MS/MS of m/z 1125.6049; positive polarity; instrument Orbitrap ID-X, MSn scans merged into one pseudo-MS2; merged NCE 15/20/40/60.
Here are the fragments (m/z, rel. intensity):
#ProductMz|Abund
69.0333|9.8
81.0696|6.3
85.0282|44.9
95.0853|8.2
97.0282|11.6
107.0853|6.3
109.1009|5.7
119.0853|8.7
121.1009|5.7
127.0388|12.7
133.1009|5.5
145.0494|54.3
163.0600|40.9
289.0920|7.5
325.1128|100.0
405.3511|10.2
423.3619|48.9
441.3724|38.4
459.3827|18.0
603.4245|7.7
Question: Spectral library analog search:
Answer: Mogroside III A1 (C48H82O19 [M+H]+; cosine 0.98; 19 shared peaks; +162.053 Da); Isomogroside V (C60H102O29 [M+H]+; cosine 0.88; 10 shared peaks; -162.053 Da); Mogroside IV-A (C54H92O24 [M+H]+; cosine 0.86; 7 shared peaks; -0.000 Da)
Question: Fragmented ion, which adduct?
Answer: [M+H]+
Question: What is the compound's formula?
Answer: C54H92O24
Question: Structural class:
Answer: Lipids and lipid-like molecules / Steroids and steroid derivatives
Question: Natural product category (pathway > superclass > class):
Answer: Terpenoids; Triterpenoids
Question: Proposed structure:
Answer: CC(CCC(OC1OC(COC2OC(CO)C(O)C(O)C2O)C(O)C(O)C1OC1OC(CO)C(O)C(O)C1O)C(C)(C)O)C1CCC2(C)C3CC=C4C(CCC(OC5OC(CO)C(O)C(O)C5O)C4(C)C)C3(C)C(O)CC12C
Question: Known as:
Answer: Siamenoside I
